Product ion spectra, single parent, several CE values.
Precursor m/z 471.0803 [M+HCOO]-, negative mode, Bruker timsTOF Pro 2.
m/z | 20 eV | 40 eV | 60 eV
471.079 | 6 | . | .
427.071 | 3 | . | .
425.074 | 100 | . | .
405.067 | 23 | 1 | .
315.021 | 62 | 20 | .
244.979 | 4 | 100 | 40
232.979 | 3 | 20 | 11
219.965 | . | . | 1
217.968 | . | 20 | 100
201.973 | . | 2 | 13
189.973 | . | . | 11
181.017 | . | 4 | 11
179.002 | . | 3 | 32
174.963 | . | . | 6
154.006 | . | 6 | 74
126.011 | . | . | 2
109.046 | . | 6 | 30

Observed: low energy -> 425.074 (C19H19ClFN2O4S-) base peak; high energy -> 217.968 (C7H5ClNO3S-) base peak.
Fragment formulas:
425.074 C19H19ClFN2O4S-; 315.021 C12H12ClN2O4S-; 244.979 C8H6ClN2O3S-; 232.979 C7H6ClN2O3S-; 217.968 C7H5ClNO3S-; 201.973 C7H5ClNO2S-; 189.973 C6H5ClNO2S-; 154.006 C7H5ClNO-
Anyone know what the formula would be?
C19H20ClFN2O4S
Structure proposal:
NC(=O)c1cc(Cl)cc(S(=O)(=O)N2CCC(O)(Cc3ccccc3F)CC2)c1
Chemical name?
3-chloro-5-({4-[(2-fluorophenyl)methyl]-4-hydroxypiperidin-1-yl}sulfonyl)benzamide
